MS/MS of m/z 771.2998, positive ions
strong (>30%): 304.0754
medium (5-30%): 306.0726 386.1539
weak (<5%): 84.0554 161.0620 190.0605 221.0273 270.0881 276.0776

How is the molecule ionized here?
[2M+H]+
Monoisotopic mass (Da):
385.1460
What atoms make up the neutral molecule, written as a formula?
C20H23N3O3S
Which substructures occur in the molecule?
phenol; thioether; benzene ring
Title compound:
4-{[(4-cyclohexyl-5-methyl-4H-1,2,4-triazol-3-yl)sulfanyl]methyl}-7-hydroxy-8-methyl-2H-chromen-2-one
Structure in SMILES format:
Cc1c(O)ccc2c(CSc3nnc(C)n3C3CCCCC3)cc(=O)oc12
Instrument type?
Bruker timsTOF Pro 2
Energy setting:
60 eV
Collision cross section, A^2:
268.4
